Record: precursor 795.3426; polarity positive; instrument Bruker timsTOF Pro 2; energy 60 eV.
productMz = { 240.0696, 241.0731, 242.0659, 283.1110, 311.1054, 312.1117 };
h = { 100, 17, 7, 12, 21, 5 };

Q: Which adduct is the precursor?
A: [2M+H]+
Q: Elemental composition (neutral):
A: C18H27N3O5S
Q: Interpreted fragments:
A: 311.1054 C14H19N2O4S+, 283.1110 C13H19N2O3S+, 240.0696 C11H14NO3S+
Q: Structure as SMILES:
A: CCN(CC)S(=O)(=O)c1ccc(C(=O)N(C)CC(=O)N2CCOCC2)cc1
